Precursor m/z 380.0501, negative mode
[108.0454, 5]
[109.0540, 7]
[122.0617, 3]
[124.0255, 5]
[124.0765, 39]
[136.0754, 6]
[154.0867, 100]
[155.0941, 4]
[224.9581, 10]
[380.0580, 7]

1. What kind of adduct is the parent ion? [M-H]-
2. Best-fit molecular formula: C17H20BrNO4
3. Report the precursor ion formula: C17H19BrNO4-
4. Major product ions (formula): 224.9581 C9H6BrO2-; 155.0941 C8H13NO2-; 154.0867 C8H12NO2-; 124.0765 C7H10NO-; 122.0617 C7H8NO-; 109.0540 C6H7NO-; 108.0454 C6H6NO-
5. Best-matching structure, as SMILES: O=C(O)CC(NC(=O)C1CC12CCOCC2)c1ccc(Br)cc1
6. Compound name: 3-(4-bromophenyl)-3-({6-oxaspiro[2.5]octan-1-yl}formamido)propanoic acid
7. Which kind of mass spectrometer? Bruker timsTOF Pro 2
8. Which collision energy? 40 eV
9. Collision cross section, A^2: 191.8
